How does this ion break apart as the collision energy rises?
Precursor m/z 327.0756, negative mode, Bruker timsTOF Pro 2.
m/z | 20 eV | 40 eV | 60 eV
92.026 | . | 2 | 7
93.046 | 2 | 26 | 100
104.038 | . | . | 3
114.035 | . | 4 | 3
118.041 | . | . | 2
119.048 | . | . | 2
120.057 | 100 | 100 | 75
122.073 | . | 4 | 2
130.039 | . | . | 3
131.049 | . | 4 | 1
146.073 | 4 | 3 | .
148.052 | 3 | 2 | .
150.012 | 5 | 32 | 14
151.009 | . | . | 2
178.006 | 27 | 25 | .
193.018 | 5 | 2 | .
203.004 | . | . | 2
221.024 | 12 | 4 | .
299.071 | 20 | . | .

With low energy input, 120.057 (C6H6N3-) is the prominent product ion; with high energy input, 93.046 (C5H5N2-) is.
Q: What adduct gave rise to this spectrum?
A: [M-H]-
Q: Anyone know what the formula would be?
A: C15H13ClN6O
Q: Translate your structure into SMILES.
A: O=C(c1cn(-c2ccc(Cl)cc2)nn1)N1CCc2nc[nH]c2C1
